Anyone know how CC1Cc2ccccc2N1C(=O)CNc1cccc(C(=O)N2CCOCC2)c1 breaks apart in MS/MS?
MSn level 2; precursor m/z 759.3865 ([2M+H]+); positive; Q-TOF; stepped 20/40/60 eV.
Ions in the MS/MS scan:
134.097 16
219.114 35
293.130 33
380.198 100
759.388 3
